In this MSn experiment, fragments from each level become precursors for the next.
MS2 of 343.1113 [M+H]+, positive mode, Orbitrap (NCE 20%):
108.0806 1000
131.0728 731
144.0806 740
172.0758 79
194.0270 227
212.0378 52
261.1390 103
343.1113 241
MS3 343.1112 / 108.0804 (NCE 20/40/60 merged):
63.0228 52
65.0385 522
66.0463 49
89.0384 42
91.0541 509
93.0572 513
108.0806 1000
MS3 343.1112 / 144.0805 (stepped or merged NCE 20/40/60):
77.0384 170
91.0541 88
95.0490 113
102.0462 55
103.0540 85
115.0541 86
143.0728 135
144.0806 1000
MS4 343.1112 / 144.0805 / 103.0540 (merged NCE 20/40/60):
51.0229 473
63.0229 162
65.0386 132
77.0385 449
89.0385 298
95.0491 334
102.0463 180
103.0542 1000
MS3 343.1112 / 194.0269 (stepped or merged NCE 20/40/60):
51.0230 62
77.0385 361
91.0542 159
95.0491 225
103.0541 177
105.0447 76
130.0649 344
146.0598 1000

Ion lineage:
C18H19N2O3S+, minus C11H9NO3S gives C7H10N+
C18H19N2O3S+, minus C9H11NO gives C9H8NO2S+
Q: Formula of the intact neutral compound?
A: C18H18N2O3S
Q: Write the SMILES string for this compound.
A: Cc1ccc(NC(=O)CS(=O)(=O)c2cn(C)c3ccccc23)cc1
